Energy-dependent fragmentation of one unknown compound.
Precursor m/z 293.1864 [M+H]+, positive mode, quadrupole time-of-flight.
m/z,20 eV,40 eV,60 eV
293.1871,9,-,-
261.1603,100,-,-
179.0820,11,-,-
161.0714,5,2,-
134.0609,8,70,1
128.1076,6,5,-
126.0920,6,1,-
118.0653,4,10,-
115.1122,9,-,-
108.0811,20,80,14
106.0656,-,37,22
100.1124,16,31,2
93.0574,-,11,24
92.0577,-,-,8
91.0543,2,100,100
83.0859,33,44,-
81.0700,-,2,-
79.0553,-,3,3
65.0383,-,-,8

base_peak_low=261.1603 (C15H21N2O2+); base_peak_high=91.0543 (C7H7+)
What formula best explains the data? C16H24N2O3
Assigned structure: CCCCC(COC)NC(=O)C(=O)Nc1ccccc1C
